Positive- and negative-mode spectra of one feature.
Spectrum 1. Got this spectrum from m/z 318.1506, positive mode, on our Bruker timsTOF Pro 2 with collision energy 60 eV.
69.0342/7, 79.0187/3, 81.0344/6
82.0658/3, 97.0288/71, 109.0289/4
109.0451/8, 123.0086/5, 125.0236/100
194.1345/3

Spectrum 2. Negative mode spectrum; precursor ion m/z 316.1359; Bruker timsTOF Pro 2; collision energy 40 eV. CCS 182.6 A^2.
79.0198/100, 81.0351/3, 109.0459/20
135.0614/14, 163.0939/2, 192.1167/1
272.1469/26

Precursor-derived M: 317.1433 from 318.1506 as [M+H]+, 317.1432 from 316.1359 as [M-H]-.
Predicted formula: C18H20FNO3. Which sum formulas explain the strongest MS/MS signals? from the [M+H]+ precursor, 125.0236 C6H5O3+, 123.0086 C6H3O3+, 109.0451 C7H6F+, 97.0288 C5H5O2+, 69.0342 C4H5O+. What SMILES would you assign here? O=C(O)c1ccoc1CN1CCC(Cc2cccc(F)c2)CC1.
